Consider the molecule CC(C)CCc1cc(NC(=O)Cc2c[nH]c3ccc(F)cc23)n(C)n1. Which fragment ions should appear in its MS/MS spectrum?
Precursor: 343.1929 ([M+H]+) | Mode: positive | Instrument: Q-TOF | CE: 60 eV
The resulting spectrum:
148.0563  100% [C9H7FN+], 124.0514  46% [C5H6N3O+], 194.1297  30% [C10H16N3O+], 98.0720  30% [C4H8N3+], 168.1505  26% [C9H18N3+], 137.0591  22% [C6H7N3O+], 136.0512  17% [C6H6N3O+], 111.0798  16%
CCS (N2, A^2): 188.0
